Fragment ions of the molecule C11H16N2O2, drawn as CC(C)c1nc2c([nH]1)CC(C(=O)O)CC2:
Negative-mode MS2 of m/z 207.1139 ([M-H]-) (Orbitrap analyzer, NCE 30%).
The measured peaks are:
abundant, above 30% of base peak at m/z 163.1237, 135.0924, 207.1138.
less abundant, 5-30% at m/z 122.0847.
